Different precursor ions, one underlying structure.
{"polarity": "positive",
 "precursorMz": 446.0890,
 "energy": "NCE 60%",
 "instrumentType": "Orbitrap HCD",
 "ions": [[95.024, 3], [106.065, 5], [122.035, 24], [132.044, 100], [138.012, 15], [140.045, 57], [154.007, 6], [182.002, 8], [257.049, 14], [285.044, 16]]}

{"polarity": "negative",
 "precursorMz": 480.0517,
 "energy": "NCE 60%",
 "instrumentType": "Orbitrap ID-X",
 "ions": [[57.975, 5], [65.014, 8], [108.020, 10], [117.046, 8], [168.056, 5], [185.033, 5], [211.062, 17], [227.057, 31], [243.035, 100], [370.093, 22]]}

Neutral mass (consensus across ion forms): 445.0817 from 446.0890 as [M+H]+, 445.0823 from 480.0517 as [M+Cl]-
Formula	C20H14F3N5O2S
Fragments	from the [M+H]+ precursor, 285.044 C13H9N4O2S+; 257.049 C12H9N4OS+; 132.044 C8H6NO+; 106.065 C7H8N+
Smiles	c1(NC(=O)CSc2nc3[nH]ncc3c(=O)n2-c2ccccc2)cccc(C(F)(F)F)c1
